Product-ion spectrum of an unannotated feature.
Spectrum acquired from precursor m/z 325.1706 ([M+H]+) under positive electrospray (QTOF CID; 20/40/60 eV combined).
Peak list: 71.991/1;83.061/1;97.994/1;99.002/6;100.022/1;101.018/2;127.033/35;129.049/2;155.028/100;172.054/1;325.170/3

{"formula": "C15H24N4O2S", "smiles": "CCNc1ncc(C(=O)NC2CCC(=O)NC2C(C)(C)C)s1"}
